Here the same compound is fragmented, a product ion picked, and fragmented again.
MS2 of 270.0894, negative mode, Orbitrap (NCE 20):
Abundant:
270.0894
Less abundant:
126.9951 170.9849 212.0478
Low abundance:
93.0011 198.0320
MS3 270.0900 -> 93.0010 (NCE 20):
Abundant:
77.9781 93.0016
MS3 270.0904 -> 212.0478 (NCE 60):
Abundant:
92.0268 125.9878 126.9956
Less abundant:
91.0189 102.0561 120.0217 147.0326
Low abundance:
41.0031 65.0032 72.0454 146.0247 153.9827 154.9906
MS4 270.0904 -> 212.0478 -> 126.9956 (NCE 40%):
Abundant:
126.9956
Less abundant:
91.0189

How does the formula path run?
C13H17ClNO3- -(C3H6O)-> C10H11ClNO2- -(C4H7NO)-> C6H4ClO-
{"adduct": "[M-H]-", "formula": "C13H18ClNO3", "smiles": "CCN(CC(C)(C)O)C(=O)c1cc(Cl)ccc1O"}
